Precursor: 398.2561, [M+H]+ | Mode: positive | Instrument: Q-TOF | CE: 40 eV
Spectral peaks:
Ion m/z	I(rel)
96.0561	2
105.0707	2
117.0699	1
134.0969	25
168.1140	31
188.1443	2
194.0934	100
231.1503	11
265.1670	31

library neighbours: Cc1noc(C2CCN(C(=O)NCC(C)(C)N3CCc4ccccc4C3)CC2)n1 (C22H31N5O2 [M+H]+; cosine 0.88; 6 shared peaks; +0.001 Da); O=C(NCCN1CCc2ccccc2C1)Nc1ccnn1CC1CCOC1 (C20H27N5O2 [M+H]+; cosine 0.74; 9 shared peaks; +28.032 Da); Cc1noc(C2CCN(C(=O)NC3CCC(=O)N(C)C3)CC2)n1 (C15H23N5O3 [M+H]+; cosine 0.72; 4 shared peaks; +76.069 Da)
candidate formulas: C19H32FN5O3 (-0.2 ppm), C22H31N5O2 (+2.6 ppm), C15H36FN7S2 (+7.7 ppm); 36 CHNOPSFCl formulas within 10 ppm
formula: C22H31N5O2
precursor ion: C22H32N5O2+
groups: tertiary amine; urea; benzene ring; pyrazole
smiles: c12ccccc1CCN(C(C)(C)CNC(=O)Nc1ccnn1CC1CCOC1)C2
